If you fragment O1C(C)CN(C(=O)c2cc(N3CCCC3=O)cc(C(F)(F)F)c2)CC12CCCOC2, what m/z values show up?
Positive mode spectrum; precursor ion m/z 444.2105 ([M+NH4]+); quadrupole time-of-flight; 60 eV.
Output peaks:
65.0402  4
79.0545  16 C6H7+
79.0576  7
97.0612  5
97.0651  31 C6H9O+
145.0447  5
154.1230  4 C9H16NO+
164.0456  3
172.0378  6 C8H5F3N+
180.0625  6
186.0144  5
199.0530  4
200.0320  5 C9H5F3NO+
200.0688  12 C10H9F3N+
208.0591  5
228.0628  79 C11H9F3NO+
256.0587  100 C12H9F3NO2+
265.0643  4
